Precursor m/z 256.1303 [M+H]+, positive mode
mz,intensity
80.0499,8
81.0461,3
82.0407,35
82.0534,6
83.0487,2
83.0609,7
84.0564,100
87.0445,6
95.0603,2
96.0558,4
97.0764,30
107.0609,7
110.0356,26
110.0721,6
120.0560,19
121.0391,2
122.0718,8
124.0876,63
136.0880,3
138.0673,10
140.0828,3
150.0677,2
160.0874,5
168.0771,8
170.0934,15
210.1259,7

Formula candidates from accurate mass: C11H23ClFNS (+2.5 ppm), C11H17N3O4 (+4.4 ppm), C6H15F2N7O2 (-9.8 ppm); 16 CHNOPSFCl formulas within 10 ppm. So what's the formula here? C11H17N3O4. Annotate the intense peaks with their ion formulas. 124.0876 C6H10N3+, 84.0564 C3H6N3+, 82.0407 C3H4N3+. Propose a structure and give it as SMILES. c1nn(C(C)(C)C(=O)O)cc1NC(=O)CCOC. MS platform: Bruker timsTOF Pro 2. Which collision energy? 40 eV.
